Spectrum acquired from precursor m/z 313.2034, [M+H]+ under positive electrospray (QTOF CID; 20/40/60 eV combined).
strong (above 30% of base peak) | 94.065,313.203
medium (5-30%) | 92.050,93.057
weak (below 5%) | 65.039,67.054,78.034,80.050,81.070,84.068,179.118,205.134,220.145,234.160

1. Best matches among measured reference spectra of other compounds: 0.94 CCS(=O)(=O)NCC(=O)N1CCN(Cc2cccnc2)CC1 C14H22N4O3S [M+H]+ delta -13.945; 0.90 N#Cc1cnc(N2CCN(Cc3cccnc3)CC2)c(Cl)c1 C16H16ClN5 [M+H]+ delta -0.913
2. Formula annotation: C18H24N4O
3. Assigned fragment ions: 94.065 C6H8N+; 93.057 C6H7N+; 92.050 C6H6N+
4. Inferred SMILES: N#CC1(C(=O)N2CCN(Cc3cccnc3)CC2)CCCCC1
